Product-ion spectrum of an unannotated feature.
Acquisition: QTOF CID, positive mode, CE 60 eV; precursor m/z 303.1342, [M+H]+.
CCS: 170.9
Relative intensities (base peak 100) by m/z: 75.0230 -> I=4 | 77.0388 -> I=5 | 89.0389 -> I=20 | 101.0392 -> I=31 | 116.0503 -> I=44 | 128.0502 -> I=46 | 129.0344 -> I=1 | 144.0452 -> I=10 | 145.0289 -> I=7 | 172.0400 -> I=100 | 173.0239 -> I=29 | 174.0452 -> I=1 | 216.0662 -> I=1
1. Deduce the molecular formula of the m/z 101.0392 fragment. C8H5+
2. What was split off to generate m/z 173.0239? C6H14N2O
3. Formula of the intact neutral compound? C16H18N2O4
4. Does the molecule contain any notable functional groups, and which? amide; tertiary amine; benzene ring; morpholine
5. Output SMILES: O=C(NCCN1CCOCC1)c1cc2ccccc2oc1=O
